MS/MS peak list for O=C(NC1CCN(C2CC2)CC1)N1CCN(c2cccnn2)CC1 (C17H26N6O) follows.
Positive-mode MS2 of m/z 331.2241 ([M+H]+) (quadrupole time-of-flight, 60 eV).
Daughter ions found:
Strong: 122.073,124.113,148.088,167.119. Medium: 80.050,81.045,82.066,84.081,94.066,95.061,96.056,96.081,120.056,122.097,125.072,165.114.
